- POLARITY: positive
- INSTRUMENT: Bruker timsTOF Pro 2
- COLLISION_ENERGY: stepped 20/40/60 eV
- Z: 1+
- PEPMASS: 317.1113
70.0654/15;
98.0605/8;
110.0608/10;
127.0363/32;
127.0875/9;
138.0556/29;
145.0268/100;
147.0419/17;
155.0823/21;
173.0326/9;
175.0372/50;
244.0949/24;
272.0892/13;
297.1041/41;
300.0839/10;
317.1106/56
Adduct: [M+H]+
Diagnostic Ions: 70.0654 = pyrrolinium (proline/pyrrolidine immonium)
Formula: C14H15F3N2O3
Rdbe: 7
Groups: amide, benzene ring, pyrrolidine, trifluoromethyl
Smiles: c1cc(OCC(=O)N2CCC(C(N)=O)C2)ccc1C(F)(F)F
Name: 1-{2-[4-(trifluoromethyl)phenoxy]acetyl}pyrrolidine-3-carboxamide
